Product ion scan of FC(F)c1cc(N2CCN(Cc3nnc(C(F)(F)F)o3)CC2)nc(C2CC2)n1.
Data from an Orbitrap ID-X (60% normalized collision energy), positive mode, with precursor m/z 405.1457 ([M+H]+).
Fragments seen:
STRONG (> 30 %): [212.099 [C10H12F2N3+],238.115 [C12H14F2N3+]]
MEDIUM (5–30 %): [56.050 [C3H6N+],82.065 [C5H8N+],186.084 [C8H10F2N3+],198.084 [C9H10F2N3+],199.092,267.142 [C13H17F2N4+],294.153]
WEAK (≤ 5 %): [80.049 [C5H6N+],125.051,145.057,169.057 [C8H7F2N2+],171.073 [C8H9F2N2+],184.068 [C8H8F2N3+],185.089,192.093 [C10H11FN3+],200.099 [C9H12F2N3+],210.084 [C10H10F2N3+],226.115 [C11H14F2N3+]]
